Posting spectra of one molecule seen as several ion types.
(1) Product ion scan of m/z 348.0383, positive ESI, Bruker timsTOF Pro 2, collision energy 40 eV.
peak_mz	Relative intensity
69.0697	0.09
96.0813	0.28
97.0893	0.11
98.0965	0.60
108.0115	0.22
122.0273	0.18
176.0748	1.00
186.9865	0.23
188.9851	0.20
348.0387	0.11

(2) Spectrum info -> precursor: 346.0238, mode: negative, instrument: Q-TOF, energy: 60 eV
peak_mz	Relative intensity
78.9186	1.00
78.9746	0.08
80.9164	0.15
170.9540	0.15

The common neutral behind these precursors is 347.0310 from 348.0383 as [M+H]+; 347.0311 from 346.0238 as [M-H]-.
Question: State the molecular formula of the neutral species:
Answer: C12H18BrN3O2S
Question: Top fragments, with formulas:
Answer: from the [M+H]+ precursor, 186.9865 C6H8BrN2+, 176.0748 C7H14NO2S+, 108.0115 C2H6NO2S+, 98.0965 C6H12N+, 96.0813 C6H10N+
Question: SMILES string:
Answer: CS(=O)(=O)N1CCC(CNc2cncc(Br)c2)CC1
